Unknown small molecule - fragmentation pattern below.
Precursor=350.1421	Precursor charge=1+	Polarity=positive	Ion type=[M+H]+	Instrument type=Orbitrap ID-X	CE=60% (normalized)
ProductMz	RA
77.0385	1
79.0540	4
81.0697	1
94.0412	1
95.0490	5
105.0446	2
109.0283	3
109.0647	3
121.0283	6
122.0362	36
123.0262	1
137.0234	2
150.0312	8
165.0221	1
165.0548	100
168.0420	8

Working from [M+H]+: M = 350.1421 - 1.0073 = 349.1348 Da.
Mass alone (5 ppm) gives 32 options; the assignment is C18H23NO4S, error +0.1 ppm, RDBE 8.
Fragment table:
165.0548 C9H9O3+, loss of C9H15NOS
150.0312 C8H6O3+, loss of C10H18NOS
122.0362 C7H6O2+, loss of C11H18NO2S
121.0283 C7H5O2+, loss of C11H19NO2S
109.0647 C7H9O+, loss of C11H15NO3S
109.0283 C6H5O2+, loss of C12H19NO2S
95.0490 C6H7O+, loss of C12H17NO3S
79.0540 C6H7+, loss of C12H17NO4S
Here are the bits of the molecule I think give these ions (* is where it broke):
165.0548 *C(=O)c1cccc(OC)c1OC
All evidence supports C18H23NO4S with the connectivity COc1cccc(C(=O)NCCC(CCO)c2cccs2)c1OC.
